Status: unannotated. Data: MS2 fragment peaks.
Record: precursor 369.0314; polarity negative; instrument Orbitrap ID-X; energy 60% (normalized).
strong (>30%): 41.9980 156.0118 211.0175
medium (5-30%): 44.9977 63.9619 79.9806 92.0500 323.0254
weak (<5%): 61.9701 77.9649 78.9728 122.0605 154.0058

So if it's [M+HCOO]-, the molecule itself is 369.0314 - 44.9982 = 324.0332 Da.
Elemental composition C14H13ClN2O3S (-1.1 ppm, RDBE 9), picked from 56 formulas within 5 ppm.
Peak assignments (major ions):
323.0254 C14H12ClN2O3S-, loss of formic acid from the adduct (CH2O2)
156.0118 C6H6NO2S-, loss of C9H8ClNO3
92.0500 C6H6N-, loss of C9H8ClNO5S
79.9806 H2NO2S-, loss of C15H12ClNO3
63.9619 O2S-, loss of C15H14ClN2O3
61.9701 NOS-, loss of C15H14ClNO4
41.9980 CNO-, loss of C14H14ClNO4S; cyanate
Which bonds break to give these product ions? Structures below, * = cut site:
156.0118 *c1ccc(S(N)(=O)=O)cc1
79.9806 *S(N)(=O)=O
Formula C14H13ClN2O3S - structure NS(=O)(=O)c1ccc(CNC(=O)c2ccccc2Cl)cc1.
